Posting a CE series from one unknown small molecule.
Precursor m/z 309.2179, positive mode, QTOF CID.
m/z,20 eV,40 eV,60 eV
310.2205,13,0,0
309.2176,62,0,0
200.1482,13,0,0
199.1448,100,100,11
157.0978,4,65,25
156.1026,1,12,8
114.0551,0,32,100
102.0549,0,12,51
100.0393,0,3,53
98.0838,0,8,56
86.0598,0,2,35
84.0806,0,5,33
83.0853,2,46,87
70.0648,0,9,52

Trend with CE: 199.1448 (C10H19N2O2+) dominant early, 114.0551 (C5H8NO2+) dominant late.
1. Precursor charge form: [M+H]+
2. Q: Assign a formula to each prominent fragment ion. 199.1448 C10H19N2O2+; 157.0978 C7H13N2O2+; 156.1026 C8H14NO2+; 114.0551 C5H8NO2+; 102.0549 C4H8NO2+; 100.0393 C4H6NO2+; 98.0838 C5H10N2+; 86.0598 C4H8NO+
3. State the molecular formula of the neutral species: C17H28N2O3
4. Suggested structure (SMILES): CC1CC(N2CCCN(C(=O)CC3CCCC3)CC2)C(=O)O1
5. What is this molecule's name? 3-[4-(2-cyclopentylacetyl)-1,4-diazepan-1-yl]-5-methyloxolan-2-one
